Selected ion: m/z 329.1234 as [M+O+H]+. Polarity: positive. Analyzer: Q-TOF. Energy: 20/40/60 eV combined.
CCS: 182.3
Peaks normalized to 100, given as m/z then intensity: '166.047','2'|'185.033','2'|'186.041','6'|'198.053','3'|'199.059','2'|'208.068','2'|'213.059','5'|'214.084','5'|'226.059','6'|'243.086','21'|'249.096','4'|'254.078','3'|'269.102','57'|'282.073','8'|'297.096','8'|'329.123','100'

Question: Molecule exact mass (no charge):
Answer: 312.1222
Question: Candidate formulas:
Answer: C9H21FN6OS2 (+3.1 ppm), C16H16N4O3 (-3.3 ppm), C13H25FO3S2 (-5.5 ppm), C9H16N10OS (-5.5 ppm); 43 CHNOPSFCl formulas within 10 ppm
Question: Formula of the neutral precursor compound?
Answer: C16H16N4O3
Question: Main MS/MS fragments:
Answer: 297.096 C15H13N4O3+; 269.102 C14H13N4O2+; 243.086 C12H11N4O2+; 226.059 C12H8N3O2+; 186.041 C10H6N2O2+
Question: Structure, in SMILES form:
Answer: O=C(Nc1cccc(N2CCCCC2=O)c1)c1ccc(=O)[nH]n1
